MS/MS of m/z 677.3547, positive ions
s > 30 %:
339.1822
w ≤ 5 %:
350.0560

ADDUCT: [2M+H]+
FORMULA: C19H22N4O2
PRECURSOR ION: C38H45N8O4+
FRAGMENTS: 339.1822 C19H23N4O2+
RDBE: 11
INSTRUMENT: Bruker timsTOF Pro 2
COLLISION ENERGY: 20 eV
CCS: 247.3
